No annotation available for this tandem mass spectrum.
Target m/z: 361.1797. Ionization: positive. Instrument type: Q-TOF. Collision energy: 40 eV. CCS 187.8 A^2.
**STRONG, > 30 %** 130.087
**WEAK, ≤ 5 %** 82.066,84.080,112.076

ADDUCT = [M+H]+
NEUTRAL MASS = 360.1719
PRECURSOR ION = C16H29N2O5S+
FRAGMENTS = 130.087 C6H12NO2+
FORMULA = C16H28N2O5S
RDBE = 4
GROUPS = amide; sulfone; alcohol; tertiary amine; pyrrolidine
SMILES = O=C(CN1CC(O)CC1CO)N(C1CCCC1)C1CCS(=O)(=O)C1
